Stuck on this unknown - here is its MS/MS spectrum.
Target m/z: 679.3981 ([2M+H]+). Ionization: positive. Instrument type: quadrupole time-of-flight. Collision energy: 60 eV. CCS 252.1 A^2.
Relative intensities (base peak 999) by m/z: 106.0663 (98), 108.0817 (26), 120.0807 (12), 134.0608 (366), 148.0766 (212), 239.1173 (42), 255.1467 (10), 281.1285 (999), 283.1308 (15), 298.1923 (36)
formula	C20H25N3O2
smiles	CC(=O)Nc1ccc(CNc2ccc(C(=O)NC(C)C)c(C)c2)cc1
